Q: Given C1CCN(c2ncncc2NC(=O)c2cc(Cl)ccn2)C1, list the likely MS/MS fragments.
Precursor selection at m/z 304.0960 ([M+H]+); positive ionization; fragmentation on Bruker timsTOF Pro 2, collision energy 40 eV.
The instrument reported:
114.0108 28 C5H5ClN+
122.0352 2 C5H4N3O+
137.0463 3 C5H5N4O+
149.0462 12 C6H5N4O+
191.0932 100 C9H11N4O+
Ion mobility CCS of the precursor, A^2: 170.1
